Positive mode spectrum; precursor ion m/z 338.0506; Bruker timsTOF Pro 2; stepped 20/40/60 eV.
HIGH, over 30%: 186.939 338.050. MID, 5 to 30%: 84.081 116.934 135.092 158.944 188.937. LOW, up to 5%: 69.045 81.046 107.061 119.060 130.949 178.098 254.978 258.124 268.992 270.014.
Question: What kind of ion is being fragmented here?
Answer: [M+H]+
Question: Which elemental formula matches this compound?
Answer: C14H16BrN3O2
Question: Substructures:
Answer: amide, piperidine, furan, imidazole, aryl bromide
Question: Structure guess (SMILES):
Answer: Cc1oc(Br)cc1C(=O)N1CCCCC1c1ncc[nH]1
